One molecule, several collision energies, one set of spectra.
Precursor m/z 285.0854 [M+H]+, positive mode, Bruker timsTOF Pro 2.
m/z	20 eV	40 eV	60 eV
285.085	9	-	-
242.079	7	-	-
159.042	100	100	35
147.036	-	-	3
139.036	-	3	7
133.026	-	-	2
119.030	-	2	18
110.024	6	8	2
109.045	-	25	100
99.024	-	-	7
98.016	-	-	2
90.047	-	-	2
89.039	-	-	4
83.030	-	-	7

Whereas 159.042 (C8H6F3+) is the most intense fragment under gentle conditions, 109.045 (C7H6F+) prevails under harsh ones.
- Deduce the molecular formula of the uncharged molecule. C13H11F3N2O2
- What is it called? 2-methyl-N-{[4-(trifluoromethyl)phenyl]methyl}-1,3-oxazole-4-carboxamide
- Candidate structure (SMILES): N(Cc1ccc(C(F)(F)F)cc1)C(=O)c1coc(C)n1
